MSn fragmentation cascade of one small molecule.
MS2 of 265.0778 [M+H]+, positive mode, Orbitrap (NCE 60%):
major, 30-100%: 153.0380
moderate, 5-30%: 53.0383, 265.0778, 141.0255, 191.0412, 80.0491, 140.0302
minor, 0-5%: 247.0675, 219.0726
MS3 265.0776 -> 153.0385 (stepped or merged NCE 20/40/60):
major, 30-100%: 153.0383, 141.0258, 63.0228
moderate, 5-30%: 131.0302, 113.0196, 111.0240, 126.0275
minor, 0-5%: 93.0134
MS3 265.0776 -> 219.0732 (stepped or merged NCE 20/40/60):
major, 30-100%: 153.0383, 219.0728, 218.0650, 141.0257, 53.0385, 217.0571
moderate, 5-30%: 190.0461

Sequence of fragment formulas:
C13H11F2N2O2+ -(CH2O2)-> C12H9F2N2+
{"formula": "C13H10F2N2O2", "smiles": "O=C(O)c1nn(-c2ccc(F)c(F)c2)c2c1CCC2"}
